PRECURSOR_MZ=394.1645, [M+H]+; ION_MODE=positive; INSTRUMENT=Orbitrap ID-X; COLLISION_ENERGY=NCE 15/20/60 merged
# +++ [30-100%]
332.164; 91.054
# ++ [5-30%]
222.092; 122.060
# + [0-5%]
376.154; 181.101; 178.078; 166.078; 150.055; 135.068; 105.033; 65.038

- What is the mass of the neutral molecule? 393.1576
- Note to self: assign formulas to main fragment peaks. 332.164 C22H22NO2+; 222.092 C15H12NO+; 91.054 C7H7+
- Seeing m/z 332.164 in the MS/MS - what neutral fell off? CH2O3
- Chemical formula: C23H23NO5
- Chemical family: Organic acids and derivatives > Carboxylic acids and derivatives > Amino acids, peptides, and analogues
- Output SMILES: NC(C(=O)O)C(O)c1ccc(OCc2ccccc2)c(OCc2ccccc2)c1
